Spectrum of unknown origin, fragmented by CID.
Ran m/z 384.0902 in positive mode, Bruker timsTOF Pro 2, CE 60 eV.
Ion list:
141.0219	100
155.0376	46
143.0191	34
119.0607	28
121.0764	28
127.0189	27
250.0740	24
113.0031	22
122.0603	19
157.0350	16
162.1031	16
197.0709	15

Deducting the [M+H]+ adduct from the precursor gives 384.0902 - 1.0073 = 383.0829 Da.
Of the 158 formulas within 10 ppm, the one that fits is C15H18ClN5O3S (+2.7 ppm, RDBE 9).
Proposed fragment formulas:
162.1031 C9H12N3+, loss of C6H7ClN2O3S
155.0376 C7H8ClN2+, loss of C8H11N3O3S
141.0219 C6H6ClN2+, loss of C9H13N3O3S
121.0764 C7H9N2+, loss of C8H10ClN3O3S
119.0607 C7H7N2+, loss of C8H12ClN3O3S
Product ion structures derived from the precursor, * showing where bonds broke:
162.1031 *c1cnccc1N1CCN(*)CC1
The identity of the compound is O=S(=O)(c1cnn2c1OCCC2)N1CCN(c2ccncc2Cl)CC1, formula C15H18ClN5O3S.
